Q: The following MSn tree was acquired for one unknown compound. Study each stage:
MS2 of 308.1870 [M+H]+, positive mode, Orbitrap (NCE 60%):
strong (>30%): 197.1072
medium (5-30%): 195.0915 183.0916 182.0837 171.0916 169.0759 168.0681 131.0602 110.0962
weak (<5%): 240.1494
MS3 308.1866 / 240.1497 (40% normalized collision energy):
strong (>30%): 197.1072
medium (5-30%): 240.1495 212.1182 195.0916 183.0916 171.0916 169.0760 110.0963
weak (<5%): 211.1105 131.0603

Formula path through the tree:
C18H22N5+, minus C3H4N2 gives C15H18N3+
Question: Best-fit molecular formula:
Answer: C18H21N5
Question: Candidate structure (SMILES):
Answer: c1cnc2nc(C3CCN(CCn4cccn4)CC3)ccc2c1
